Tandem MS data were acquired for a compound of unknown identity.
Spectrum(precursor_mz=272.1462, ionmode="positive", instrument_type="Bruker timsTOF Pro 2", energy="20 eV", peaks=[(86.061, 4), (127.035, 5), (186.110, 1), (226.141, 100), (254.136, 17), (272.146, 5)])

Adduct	[M+H]+
Formula	C14H19F2NO2
Groups	amide; alcohol; benzene ring; aryl fluoride
Name	N-[4-(3,4-difluorophenyl)butan-2-yl]-2-hydroxy-2-methylpropanamide
Smiles	C(=O)(NC(C)CCc1ccc(F)c(F)c1)C(C)(C)O
